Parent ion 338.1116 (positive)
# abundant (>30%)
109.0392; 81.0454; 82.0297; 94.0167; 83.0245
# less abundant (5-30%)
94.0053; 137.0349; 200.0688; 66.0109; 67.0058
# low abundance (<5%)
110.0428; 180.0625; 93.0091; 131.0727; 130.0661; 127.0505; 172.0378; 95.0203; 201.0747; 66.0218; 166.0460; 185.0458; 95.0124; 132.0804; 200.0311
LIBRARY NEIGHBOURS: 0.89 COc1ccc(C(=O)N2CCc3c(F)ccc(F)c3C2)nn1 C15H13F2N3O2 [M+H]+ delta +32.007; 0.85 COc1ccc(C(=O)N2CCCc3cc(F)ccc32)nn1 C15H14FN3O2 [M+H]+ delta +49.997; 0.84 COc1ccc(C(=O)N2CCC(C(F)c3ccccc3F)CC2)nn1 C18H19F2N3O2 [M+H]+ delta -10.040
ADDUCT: [M+H]+
CANDIDATE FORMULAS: C17H18F2NO2P (0.0 ppm), C16H14F3N3O2 (+1.5 ppm), C14H25ClNO2PS (+3.3 ppm), C9H19F4N5S2 (+7.5 ppm), C12H10F3N9 (+9.5 ppm); 72 CHNOPSFCl formulas within 10 ppm
FORMULA: C16H14F3N3O2
SMILES: FC(F)(F)c1cccc2c1CCCN2C(=O)c1ccc(OC)nn1
INSTRUMENT: Bruker timsTOF Pro 2
COLLISION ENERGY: 60 eV
CCS: 172.0
